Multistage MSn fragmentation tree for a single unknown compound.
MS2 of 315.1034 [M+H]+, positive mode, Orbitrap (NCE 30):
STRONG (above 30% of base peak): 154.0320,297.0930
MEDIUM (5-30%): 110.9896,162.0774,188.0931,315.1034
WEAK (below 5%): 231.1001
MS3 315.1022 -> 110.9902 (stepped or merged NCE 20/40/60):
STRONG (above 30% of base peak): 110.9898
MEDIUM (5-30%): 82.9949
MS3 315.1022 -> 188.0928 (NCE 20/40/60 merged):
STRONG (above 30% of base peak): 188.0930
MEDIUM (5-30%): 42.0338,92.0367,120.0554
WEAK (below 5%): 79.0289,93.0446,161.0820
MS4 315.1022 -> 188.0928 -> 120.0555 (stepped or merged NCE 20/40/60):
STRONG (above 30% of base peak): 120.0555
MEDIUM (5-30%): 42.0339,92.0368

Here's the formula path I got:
C14H15N6OS+ -(C9H12N6)-> C5H3OS+
C14H15N6OS+ -(C5H5NOS)-> C9H10N5+ -(C3H4N2)-> C6H6N3+
{"formula": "C14H14N6OS", "smiles": "O=C(NCCNc1ccc(-n2cccn2)nn1)c1cccs1", "name": "N-(2-((6-(1H-pyrazol-1-yl)pyridazin-3-yl)amino)ethyl)thiophene-2-carboxamide"}
